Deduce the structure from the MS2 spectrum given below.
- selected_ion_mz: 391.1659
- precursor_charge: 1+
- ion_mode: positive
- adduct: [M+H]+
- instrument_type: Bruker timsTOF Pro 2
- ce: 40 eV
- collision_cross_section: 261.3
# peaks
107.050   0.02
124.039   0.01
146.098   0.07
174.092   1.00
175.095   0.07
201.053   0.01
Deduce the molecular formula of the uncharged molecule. C23H22N2O4
Connectivity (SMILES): c1cccc(OCc2ccoc2C(=O)NC(C)c2ccc3c(c2)CC(=O)N3C)c1
